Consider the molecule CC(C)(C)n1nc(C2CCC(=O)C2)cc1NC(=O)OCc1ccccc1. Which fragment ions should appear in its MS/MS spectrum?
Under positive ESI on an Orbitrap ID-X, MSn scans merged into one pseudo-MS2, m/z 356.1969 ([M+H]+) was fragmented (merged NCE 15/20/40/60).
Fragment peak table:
91.054 100 C7H7+
300.134 57 C16H18N3O3+
256.144 16 C15H18N3O+
65.038 15 C5H5+
178.097 4 C9H12N3O+
356.197 3 C20H26N3O3+
